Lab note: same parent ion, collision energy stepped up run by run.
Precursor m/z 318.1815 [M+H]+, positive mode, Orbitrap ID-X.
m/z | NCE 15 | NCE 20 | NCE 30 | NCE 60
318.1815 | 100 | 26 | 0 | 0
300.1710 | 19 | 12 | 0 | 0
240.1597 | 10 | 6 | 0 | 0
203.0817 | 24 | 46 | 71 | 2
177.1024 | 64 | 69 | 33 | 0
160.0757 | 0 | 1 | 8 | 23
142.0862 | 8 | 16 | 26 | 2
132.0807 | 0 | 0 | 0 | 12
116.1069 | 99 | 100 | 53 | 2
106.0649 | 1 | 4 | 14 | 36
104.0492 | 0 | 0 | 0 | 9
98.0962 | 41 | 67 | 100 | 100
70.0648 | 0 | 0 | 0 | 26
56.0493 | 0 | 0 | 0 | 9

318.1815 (C17H24N3O3+) dominates at low energy and 98.0962 (C6H12N+) at high energy.
fragments: 300.1710 C17H22N3O2+; 203.0817 C11H11N2O2+; 177.1024 C10H13N2O+; 160.0757 C10H10NO+; 142.0862 C7H12NO2+; 132.0807 C9H10N+; 116.1069 C6H14NO+; 106.0649 C7H8N+
formula: C17H23N3O3
smiles: CC1(O)CCCN(C(=O)NC2CCN(c3ccccc3)C2=O)C1
